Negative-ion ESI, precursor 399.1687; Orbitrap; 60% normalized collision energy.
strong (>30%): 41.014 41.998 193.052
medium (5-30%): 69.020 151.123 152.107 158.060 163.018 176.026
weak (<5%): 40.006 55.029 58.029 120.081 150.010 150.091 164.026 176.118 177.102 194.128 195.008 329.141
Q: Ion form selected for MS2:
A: [M-H]-
Q: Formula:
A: C20H25ClN6O
Q: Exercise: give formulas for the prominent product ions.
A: 150.010 C8H5ClN-; 120.081 C8H10N-; 69.020 CHN4-; 41.998 CNO-
Q: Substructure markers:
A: 41.998 = cyanate
Q: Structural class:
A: Indoles and derivatives / Indoles
Q: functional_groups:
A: amide; benzene ring; indole; aryl chloride
Q: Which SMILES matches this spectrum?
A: C1CCCCC1(CC(=O)NCCc1c[nH]c2ccc(Cl)cc12)Cn1cnnn1
